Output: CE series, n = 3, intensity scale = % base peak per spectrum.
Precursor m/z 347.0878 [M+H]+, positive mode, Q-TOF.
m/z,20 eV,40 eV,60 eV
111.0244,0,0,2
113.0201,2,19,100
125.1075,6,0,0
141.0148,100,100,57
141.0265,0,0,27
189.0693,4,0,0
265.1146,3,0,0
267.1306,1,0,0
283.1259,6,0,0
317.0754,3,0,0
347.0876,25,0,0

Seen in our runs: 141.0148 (C7H3F2O+) tops the low-energy scan, 113.0201 (C6H3F2+) tops the high-energy scan.
1. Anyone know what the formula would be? C14H16F2N2O4S
2. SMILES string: O=C(c1ccc(F)c(F)c1)N1CCN(S(=O)(=O)C2COC2)CC1
